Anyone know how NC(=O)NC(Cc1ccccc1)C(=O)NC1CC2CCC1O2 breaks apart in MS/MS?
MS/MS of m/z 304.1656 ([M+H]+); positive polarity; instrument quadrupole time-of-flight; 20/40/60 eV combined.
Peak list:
major, > 30 %: 120.081, 261.160. moderate, 5–30 %: 103.055, 163.087, 114.092, 77.039, 287.139. minor, ≤ 5 %: 79.055, 93.071, 146.061, 91.055, 191.082.
Ion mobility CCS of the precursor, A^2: 245.4
